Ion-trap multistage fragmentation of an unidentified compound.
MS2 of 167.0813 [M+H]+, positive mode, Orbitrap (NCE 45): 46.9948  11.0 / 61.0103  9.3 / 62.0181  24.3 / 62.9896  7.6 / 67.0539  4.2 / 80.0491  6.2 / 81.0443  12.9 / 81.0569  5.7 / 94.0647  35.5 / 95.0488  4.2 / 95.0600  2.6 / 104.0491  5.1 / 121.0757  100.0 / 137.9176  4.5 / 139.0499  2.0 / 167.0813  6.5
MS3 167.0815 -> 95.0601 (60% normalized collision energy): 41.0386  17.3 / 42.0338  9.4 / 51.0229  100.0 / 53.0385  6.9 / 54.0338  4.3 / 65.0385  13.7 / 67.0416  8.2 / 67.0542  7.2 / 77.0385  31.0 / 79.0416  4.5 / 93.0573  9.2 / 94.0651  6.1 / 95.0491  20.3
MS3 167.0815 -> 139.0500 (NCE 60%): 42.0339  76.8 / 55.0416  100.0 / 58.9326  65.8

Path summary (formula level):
C8H11N2O2+ -(C3H4O2)-> C5H7N2+
C8H11N2O2+ -(C2H4)-> C6H7N2O2+
{"formula": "C8H10N2O2", "smiles": "O=C(O)C1CCc2[nH]ncc2C1"}
